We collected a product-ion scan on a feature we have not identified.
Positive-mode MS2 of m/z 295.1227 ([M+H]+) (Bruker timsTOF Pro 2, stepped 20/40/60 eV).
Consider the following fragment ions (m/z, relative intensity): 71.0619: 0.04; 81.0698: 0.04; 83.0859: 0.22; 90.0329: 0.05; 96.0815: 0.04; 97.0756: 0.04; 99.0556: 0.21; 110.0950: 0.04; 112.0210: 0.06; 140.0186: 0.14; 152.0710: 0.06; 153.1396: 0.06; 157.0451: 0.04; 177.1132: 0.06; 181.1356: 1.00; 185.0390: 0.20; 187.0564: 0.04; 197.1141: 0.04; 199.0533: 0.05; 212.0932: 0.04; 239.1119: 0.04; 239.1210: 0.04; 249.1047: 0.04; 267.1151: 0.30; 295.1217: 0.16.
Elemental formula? C13H18N4O2S. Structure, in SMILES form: O=C1CN(C(=O)c2cnns2)CCN1CC1CCCC1.
